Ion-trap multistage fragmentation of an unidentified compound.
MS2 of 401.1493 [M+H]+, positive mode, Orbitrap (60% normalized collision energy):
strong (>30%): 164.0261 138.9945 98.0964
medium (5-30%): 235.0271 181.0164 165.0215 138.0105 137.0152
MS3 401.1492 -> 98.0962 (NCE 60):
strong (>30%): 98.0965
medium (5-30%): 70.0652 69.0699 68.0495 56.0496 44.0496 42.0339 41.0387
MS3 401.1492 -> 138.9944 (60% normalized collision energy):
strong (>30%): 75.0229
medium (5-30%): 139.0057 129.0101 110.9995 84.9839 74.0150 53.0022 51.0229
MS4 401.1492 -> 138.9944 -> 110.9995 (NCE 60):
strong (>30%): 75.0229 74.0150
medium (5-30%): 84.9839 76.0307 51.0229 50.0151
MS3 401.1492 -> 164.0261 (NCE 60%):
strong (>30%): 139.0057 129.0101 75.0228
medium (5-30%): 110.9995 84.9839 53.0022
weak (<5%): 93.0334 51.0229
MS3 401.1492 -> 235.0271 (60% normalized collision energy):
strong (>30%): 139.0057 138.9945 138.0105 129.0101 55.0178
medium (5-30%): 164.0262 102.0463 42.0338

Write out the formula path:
C19H22ClN6O2+ -(C13H10ClN5O2)-> C6H12N+
C19H22ClN6O2+ -(C8H14N4)-> C11H8ClN2O2+
formula	C19H21ClN6O2
smiles	C1CC(Cn2ccnn2)CCN1C(=O)CCc1nnc(-c2ccc(Cl)cc2)o1
